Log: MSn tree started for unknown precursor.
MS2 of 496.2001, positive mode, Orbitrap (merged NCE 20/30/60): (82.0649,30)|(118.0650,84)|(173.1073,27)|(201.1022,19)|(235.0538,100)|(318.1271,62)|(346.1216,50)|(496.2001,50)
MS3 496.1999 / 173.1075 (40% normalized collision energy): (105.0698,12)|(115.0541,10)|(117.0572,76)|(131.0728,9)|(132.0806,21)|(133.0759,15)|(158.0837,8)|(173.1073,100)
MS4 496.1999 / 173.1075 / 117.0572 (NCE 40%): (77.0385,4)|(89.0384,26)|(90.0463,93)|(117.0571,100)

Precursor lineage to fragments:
C25H30N5O4S+, minus C14H17N3O4S gives C11H13N2+, minus C3H6N gives C8H7N+
- Adduct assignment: [M+H]+
- Candidate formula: C25H29N5O4S
- Give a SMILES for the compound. CC(=O)Nc1ccc(NC(=O)C2CCN(S(=O)(=O)c3c(C)nn(-c4ccccc4)c3C)CC2)cc1
- Compound: 1-[(3,5-DIMETHYL-1-PHENYL-1H-PYRAZOL-4-YL)SULFONYL]-N-(4-ACETAMIDOPHENYL)PIPERIDINE-4-CARBOXAMIDE
